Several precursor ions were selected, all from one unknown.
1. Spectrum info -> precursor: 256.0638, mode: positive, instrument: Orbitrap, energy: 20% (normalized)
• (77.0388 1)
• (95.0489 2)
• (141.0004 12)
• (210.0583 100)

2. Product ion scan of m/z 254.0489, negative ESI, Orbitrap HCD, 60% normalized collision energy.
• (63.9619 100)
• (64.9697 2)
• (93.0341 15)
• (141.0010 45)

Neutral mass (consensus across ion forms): 255.0565 from 256.0638 as [M+H]+, 255.0562 from 254.0489 as [M-H]-
1. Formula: C11H13NO4S
2. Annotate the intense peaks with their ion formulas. from the [M+H]+ precursor, 210.0583 C10H12NO2S+, 141.0004 C6H5O2S+
3. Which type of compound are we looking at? Organic acids and derivatives > Carboxylic acids and derivatives
4. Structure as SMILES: O=C(O)C1CCCN1S(=O)(=O)c1ccccc1
